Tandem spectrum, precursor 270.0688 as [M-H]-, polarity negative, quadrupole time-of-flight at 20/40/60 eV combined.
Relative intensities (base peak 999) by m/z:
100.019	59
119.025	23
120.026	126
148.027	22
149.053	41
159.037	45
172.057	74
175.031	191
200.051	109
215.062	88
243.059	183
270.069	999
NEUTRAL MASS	271.0757
PRECURSOR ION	C14H9FN3O2-
FORMULA	C14H10FN3O2
RDBE	11
NAME	N-[1-(2-fluorophenyl)-1H-pyrazol-4-yl]furan-3-carboxamide
SMILES	O=C(Nc1cnn(-c2ccccc2F)c1)c1ccoc1
